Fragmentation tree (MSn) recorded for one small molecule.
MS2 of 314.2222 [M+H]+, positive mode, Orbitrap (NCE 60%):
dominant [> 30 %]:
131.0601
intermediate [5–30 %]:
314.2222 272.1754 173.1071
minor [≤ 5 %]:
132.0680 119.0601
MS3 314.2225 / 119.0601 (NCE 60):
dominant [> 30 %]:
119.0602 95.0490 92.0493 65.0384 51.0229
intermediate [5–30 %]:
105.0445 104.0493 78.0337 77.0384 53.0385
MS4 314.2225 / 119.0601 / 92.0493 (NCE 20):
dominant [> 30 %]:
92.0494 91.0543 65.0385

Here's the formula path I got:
C19H28N3O+, minus C12H21NO gives C7H7N2+, minus CHN gives C6H6N+
Formula	C19H27N3O
Smiles	CCCn1cnc2cc(CNC(=O)CCC3CCCC3)ccc21
Name	3-CYCLOPENTYL-N-[(1-PROPYL-1H-1,3-BENZODIAZOL-5-YL)METHYL]PROPANAMIDE
